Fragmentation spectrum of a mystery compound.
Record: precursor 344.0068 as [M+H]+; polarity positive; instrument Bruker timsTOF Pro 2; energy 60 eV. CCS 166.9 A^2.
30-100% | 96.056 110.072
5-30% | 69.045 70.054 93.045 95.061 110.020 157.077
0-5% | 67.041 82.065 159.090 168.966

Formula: C12H14BrN3O2S
Canonical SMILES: O=S(=O)(Nc1[nH]nc(C)c1C)c1cc(C)ccc1Br
